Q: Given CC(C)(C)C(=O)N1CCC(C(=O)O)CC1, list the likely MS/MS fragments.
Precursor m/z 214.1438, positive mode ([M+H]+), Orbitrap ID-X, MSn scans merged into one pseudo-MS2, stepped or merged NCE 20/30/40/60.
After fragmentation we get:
abundant: 57.0696, 214.1438. less abundant: 41.0384, 84.0806, 112.0754. low abundance: 56.0493, 130.0861.
